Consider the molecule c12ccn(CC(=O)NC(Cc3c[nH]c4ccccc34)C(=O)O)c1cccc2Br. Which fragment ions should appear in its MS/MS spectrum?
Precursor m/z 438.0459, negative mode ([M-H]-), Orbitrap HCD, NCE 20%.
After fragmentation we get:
Dominant (over 30%)	203.081 [C11H11N2O2-] 438.044 [C21H17BrN3O3-] 308.986 [C12H10BrN2O3-] 193.960 [C8H5BrN-]
Intermediate (5 to 30%)	394.054 [C20H17BrN3O-] 250.981 [C10H8BrN2O-] 264.996 [C11H10BrN2O-] 233.954 [C10H5BrNO-] 78.918 [Br-] 41.998 [CNO-] 159.092 [C10H11N2-] 185.071 [C11H9N2O-]
Minor (up to 5%)	116.050 [C8H6N-] 276.996 [C12H10BrN2O-] 207.975 186.055 [C11H8NO2-] 74.024 [C2H4NO2-]
